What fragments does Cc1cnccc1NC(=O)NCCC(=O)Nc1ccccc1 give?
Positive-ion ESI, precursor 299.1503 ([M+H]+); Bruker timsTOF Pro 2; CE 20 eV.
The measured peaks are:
94.066 14
109.077 5
135.056 100
165.103 48
